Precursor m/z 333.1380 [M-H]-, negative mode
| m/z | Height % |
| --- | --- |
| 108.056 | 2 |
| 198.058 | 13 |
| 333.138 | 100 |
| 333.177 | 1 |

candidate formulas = C11H23ClN8S (-0.6 ppm), C16H22N4O2S (-3.2 ppm), C15H27Cl2F3 (+3.2 ppm), C13H24Cl2N6 (+4.0 ppm), C17H28Cl2O2 (-4.1 ppm); 28 CHNOPSFCl formulas within 5 ppm
formula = C16H22N4O2S
groups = sulfonamide; benzene ring
smiles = c1cc(C)nnc1NCCNS(=O)(=O)c1cc(C)c(C)cc1C
instrument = Orbitrap ID-X
collision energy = NCE 20%
